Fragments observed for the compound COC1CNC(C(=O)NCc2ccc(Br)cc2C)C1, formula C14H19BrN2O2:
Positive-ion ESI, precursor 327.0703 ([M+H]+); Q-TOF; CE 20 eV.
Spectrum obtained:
strong (>30%): 100.0768 182.9810 282.0498 327.0712
weak (<5%): 68.0510 143.0821
CCS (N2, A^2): 173.8
